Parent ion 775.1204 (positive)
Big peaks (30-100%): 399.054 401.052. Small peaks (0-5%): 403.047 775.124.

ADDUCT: [2M+Na]+
FORMULA: C18H17ClN2O3S
INSTRUMENT: Bruker timsTOF Pro 2
COLLISION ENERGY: 20 eV
CCS: 270.2
